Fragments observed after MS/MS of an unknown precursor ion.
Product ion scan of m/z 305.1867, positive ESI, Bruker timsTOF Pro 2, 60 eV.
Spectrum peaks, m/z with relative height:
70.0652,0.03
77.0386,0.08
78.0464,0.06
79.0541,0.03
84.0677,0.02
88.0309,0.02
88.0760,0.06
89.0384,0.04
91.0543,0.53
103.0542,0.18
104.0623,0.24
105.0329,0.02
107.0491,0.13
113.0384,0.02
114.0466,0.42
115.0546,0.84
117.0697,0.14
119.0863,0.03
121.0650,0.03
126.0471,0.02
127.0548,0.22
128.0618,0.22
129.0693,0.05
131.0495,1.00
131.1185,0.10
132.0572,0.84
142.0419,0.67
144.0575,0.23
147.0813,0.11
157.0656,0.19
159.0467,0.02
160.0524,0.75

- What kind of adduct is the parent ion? [M+H]+
- What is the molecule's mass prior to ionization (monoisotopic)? 304.1787
- Can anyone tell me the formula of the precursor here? C17H25N2O3+
- Exercise: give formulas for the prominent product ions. 160.0524 C10H8O2+, 142.0419 C10H6O+, 132.0572 C9H8O+, 131.0495 C9H7O+, 115.0546 C9H7+
- Which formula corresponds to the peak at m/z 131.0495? C9H7O+
- Product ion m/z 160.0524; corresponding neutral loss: C7H17N2O
- Substructure-indicative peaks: 91.0543 = benzyl/tropylium
- Composition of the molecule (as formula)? C17H24N2O3
- Hydrogen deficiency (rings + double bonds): 7
- Contained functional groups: amide, alcohol, methoxy, tertiary amine, benzene ring, piperazine
- Best-matching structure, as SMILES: COc1ccc(C2CC2C(=O)N2CCN(CCO)CC2)cc1
- Compound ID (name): 2-{4-[2-(4-methoxyphenyl)cyclopropanecarbonyl]piperazin-1-yl}ethan-1-ol
